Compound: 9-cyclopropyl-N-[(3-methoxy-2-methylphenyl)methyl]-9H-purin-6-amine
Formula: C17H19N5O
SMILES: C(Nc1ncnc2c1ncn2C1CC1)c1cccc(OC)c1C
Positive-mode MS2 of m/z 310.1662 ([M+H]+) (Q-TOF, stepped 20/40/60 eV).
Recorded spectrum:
77.039 | 10 = C6H5+
79.055 | 10 = C6H7+
103.055 | 9 = C8H7+
105.070 | 49 = C8H9+
107.086 | 3 = C8H11+
135.081 | 42 = C9H11O+
176.094 | 3 = C8H10N5+
188.094 | 9 = C9H10N5+
310.167 | 100 = C17H20N5O+
